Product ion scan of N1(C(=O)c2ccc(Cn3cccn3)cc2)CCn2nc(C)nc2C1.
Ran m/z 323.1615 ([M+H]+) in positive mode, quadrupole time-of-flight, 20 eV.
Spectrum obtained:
+++ [30-100%]: 255.124 [C14H15N4O+], 323.162 [C17H19N6O+]. ++ [5-30%]: 91.055 [C7H7+], 172.076 [C11H10NO+], 227.129 [C13H15N4+]. + [0-5%]: 119.050 [C8H7O+], 137.083 [C6H9N4+].
CCS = 167.7
